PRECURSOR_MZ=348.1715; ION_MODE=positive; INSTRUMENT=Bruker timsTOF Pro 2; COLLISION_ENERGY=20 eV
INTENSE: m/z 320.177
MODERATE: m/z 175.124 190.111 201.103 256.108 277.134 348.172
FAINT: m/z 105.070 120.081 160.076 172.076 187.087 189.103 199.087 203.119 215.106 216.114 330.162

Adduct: [M+H]+
Neutral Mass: 347.1634
Formula: C21H21N3O2
Fragments: 320.177 C20H22N3O+, 256.108 C14H14N3O2+, 201.103 C12H13N2O+, 190.111 C11H14N2O+, 175.124 C11H15N2+
Neutral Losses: CO (carbon monoxide) to 320.177
Groups: lactam; tertiary amine; benzene ring; piperazine
Smiles: c1(-c2ccccc2)cc(CN2CCNC(=O)C2c2ccccc2C)no1
